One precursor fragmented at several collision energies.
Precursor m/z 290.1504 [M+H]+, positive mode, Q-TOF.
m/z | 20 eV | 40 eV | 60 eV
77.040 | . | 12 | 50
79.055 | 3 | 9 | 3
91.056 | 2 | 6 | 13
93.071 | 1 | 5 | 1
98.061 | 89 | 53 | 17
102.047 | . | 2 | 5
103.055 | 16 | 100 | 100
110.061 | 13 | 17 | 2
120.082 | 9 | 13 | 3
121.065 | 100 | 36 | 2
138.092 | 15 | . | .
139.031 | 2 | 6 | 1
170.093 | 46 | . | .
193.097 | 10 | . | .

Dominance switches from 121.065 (C8H9O+) to 103.055 (C8H7+) across the collision energy range.
FRAGMENTS: 170.093 C7H12N3O2+, 138.092 C8H12NO+, 121.065 C8H9O+, 120.082 C8H10N+, 110.061 C6H8NO+, 103.055 C8H7+, 98.061 C5H8NO+, 91.056 C7H7+
FORMULA: C15H19N3O3
SMILES: Cc1noc(C)c1CNC(=O)NC(CO)c1ccccc1
